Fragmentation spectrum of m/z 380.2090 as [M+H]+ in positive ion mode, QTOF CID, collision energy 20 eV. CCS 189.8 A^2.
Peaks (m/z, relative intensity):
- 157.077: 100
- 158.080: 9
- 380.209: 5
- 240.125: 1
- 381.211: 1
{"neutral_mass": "379.2008", "precursor_ion": "C21H26N5O2+", "fragments": "157.077 C10H9N2+", "formula": "C21H25N5O2", "rdbe": "12", "groups": "amide; benzene ring; pyrazole", "name": "2-(oxan-4-yl)-N-{1-[(1-phenyl-1H-pyrazol-4-yl)methyl]-1H-pyrazol-5-yl}propanamide", "smiles": "CC(C(=O)Nc1ccnn1Cc1cnn(-c2ccccc2)c1)C1CCOCC1"}
